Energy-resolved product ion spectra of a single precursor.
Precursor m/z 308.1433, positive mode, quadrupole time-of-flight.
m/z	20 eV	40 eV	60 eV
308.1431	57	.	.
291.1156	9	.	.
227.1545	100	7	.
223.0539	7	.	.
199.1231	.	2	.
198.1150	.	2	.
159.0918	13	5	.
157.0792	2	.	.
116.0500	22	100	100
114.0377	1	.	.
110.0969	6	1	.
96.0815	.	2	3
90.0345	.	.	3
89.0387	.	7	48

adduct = [M+H]+
fragments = 116.0500 C8H6N+, 89.0387 C7H5+
formula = C15H21N3O2S
smiles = CC(N)C1CCCN(S(=O)(=O)Cc2cccc(C#N)c2)C1
name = 3-({[3-(1-aminoethyl)piperidin-1-yl]sulfonyl}methyl)benzonitrile
